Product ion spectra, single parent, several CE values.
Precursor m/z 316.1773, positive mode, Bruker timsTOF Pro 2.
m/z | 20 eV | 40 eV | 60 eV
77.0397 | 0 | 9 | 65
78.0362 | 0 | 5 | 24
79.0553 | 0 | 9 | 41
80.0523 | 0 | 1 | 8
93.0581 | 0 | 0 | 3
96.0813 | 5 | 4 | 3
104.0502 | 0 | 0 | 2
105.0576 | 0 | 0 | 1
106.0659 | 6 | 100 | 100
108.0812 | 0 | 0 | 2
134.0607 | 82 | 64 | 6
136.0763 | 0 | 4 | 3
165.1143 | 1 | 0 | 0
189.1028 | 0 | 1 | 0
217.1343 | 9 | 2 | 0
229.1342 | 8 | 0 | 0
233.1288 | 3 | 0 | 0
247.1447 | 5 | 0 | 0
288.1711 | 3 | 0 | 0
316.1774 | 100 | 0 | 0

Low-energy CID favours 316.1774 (C16H22N5O2+), whereas high-energy CID favours 106.0659 (C7H8N+).
1. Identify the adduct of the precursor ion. [M+H]+
2. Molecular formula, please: C16H21N5O2
3. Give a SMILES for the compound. CCc1cncc(C(=O)N2CCCC(O)(Cn3ccnn3)C2)c1
